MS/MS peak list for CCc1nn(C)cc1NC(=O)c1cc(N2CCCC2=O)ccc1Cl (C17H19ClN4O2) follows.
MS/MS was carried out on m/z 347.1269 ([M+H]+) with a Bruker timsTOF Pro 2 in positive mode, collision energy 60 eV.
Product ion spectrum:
```text
- 99.000/9%
- 102.035/5% <C7H4N+>
- 103.055/8%
- 104.051/7% <C7H6N+>
- 115.055/15%
- 117.058/26% <C8H7N+>
- 125.016/8% <C7H6Cl+>
- 126.011/10% <C6H5ClN+>
- 130.065/41% <C9H8N+>
- 131.073/29% <C9H9N+>
- 138.011/50% <C7H5ClN+>
- 139.015/32%
- 149.016/6% <C9H6Cl+>
- 151.019/5%
- 151.990/7% <C7H3ClNO+>
- 159.068/6%
- 166.006/53% <C8H5ClNO+>
- 166.042/8% <C9H9ClN+>
- 194.037/100% <C10H9ClNO+>
- 222.032/21% <C11H9ClNO2+>
```
Collision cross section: 188.6
